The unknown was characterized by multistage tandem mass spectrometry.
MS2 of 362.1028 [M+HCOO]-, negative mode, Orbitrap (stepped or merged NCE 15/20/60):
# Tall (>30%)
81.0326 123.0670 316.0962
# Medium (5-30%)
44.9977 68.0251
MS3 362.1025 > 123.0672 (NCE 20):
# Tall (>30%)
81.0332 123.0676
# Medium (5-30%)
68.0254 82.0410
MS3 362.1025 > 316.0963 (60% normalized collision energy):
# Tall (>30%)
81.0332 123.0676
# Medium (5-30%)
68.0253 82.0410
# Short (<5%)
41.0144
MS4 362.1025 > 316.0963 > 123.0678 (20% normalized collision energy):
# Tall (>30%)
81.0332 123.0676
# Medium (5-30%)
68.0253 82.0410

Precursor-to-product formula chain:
C16H17ClN5O3- -(C11H10ClNO3)-> C5H7N4-
C16H17ClN5O3- -(CH2O2)-> C15H15ClN5O- -(C10H8ClNO)-> C5H7N4-
Formula	C15H16ClN5O
Smiles	O=C(NC1CCc2c(Cl)cccc21)N1CCn2cnnc2C1
